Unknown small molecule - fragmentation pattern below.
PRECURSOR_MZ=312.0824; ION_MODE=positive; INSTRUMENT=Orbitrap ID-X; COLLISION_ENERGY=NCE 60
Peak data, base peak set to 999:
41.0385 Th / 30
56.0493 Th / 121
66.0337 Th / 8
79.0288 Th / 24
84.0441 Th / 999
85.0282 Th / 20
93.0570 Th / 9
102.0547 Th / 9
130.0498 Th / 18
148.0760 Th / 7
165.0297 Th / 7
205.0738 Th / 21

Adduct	[M+H]+
Precursor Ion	C12H14N3O7+
Formula	C12H13N3O7
Rdbe	8
Groups	carboxylic acid, amide, primary amine, nitro, benzene ring
Smiles	NC(CCC(=O)Nc1ccc([N+](=O)[O-])c(C(=O)O)c1)C(=O)O
